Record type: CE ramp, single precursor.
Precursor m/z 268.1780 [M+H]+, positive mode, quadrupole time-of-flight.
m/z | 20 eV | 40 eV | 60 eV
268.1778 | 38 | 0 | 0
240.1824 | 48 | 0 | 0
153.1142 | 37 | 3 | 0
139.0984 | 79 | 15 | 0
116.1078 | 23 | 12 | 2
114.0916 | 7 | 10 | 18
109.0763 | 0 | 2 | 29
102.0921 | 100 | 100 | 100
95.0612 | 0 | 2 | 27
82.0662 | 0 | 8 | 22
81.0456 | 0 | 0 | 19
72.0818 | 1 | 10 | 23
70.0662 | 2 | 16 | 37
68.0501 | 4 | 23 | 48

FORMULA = C12H21N5O2
SMILES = COCCN1CCCN(Cc2cn(C)nn2)CC1=O
NAME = 1-(2-methoxyethyl)-4-[(1-methyl-1H-1,2,3-triazol-4-yl)methyl]-1,4-diazepan-2-one
